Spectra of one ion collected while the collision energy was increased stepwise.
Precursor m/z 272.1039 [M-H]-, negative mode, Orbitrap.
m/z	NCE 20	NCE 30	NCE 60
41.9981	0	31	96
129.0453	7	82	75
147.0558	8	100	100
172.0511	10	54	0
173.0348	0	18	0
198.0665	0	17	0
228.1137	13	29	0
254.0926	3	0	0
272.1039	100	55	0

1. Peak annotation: 228.1137 C13H14N3O-; 198.0665 C11H8N3O-; 172.0511 C9H6N3O-; 129.0453 C8H5N2-; 41.9981 CNO-
2. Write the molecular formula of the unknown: C14H15N3O3
3. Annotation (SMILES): c12ccc(C(=O)NCCCCC(=O)O)cc1nccn2
